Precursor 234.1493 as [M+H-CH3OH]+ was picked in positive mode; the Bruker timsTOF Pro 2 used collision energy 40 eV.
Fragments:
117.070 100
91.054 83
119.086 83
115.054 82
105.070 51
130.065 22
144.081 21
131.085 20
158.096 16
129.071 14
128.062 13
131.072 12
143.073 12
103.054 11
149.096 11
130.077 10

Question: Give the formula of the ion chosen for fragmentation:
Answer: C14H20NO2+
Question: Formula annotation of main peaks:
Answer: 119.086 C9H11+; 117.070 C9H9+; 91.054 C7H7+
Question: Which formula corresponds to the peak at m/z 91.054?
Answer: C7H7+
Question: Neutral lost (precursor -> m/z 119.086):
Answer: C5H9NO2
Question: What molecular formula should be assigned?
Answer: C15H23NO3
Question: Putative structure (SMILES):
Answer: COC(CN1CCOC(c2ccccc2C)C1)OC
